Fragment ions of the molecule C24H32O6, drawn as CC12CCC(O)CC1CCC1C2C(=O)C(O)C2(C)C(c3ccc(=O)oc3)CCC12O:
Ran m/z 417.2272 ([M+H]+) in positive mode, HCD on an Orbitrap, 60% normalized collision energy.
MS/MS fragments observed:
{81.069|100 = C6H9+;105.069|99 = C8H9+;107.085|89 = C8H11+;93.069|87 = C7H9+;131.085|85 = C10H11+;119.085|78 = C9H11+;147.080|76 = C10H11O+;133.101|73 = C10H13+;159.080|73 = C11H11O+;399.217|65;91.054|63 = C7H7+;145.100|63 = C11H13+;147.116|57 = C11H15+;79.054|54 = C6H7+;67.054|51 = C5H7+;175.075|50 = C11H11O2+;417.227|41 = C24H33O6+;173.096|40 = C12H13O+;121.101|39 = C9H13+;143.085|39 = C11H11+}
